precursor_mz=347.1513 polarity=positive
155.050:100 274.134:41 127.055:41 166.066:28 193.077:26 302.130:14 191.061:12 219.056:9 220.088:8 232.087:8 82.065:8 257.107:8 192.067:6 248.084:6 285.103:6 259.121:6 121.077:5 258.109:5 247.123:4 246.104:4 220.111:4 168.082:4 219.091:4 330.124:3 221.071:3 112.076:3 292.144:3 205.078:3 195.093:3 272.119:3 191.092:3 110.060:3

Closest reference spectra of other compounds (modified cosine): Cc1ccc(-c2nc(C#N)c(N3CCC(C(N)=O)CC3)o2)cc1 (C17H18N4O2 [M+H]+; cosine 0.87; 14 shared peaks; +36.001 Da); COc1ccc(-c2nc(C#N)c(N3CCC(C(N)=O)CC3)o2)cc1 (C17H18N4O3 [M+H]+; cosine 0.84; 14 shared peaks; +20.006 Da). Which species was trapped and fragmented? [M+H]+. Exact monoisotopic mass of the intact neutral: 346.1430. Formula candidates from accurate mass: C9H21ClF2N8O2 (-1.1 ppm), C9H23FN6O5S (+1.6 ppm), C20H18N4O2 (+3.0 ppm), C12H22N6O4S (+4.9 ppm), C13H27FO7S (-6.2 ppm); 70 CHNOPSFCl formulas within 10 ppm. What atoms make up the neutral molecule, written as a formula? C20H18N4O2. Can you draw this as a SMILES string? N#Cc1nc(-c2cccc3ccccc23)oc1N1CCC(C(N)=O)CC1. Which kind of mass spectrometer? Bruker timsTOF Pro 2. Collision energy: 40 eV. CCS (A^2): 186.2.
